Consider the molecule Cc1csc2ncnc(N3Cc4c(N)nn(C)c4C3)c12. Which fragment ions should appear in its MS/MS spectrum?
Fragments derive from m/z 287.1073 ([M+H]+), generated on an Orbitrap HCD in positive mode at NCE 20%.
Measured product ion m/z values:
|| Peak m/z || rel. int. ||
|| 110.0713 || 7 ||
|| 112.0869 || 3 ||
|| 122.0712 || 45 ||
|| 166.0435 || 12 ||
|| 287.1076 || 100 ||
